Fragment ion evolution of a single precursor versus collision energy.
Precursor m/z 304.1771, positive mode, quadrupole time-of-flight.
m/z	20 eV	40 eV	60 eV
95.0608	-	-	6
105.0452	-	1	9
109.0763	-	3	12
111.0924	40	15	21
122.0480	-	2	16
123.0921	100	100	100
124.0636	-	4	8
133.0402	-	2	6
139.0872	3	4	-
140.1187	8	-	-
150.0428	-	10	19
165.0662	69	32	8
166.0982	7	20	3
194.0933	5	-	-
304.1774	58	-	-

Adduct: [M+H]+
Fragments: 166.0982 C8H12N3O+, 165.0662 C8H9N2O2+, 123.0921 C7H11N2+, 111.0924 C6H11N2+, 109.0763 C6H9N2+
Formula: C15H21N5O2
Smiles: COc1ccc(NC(=O)NCc2c(C)nn(C)c2C)c(C)n1
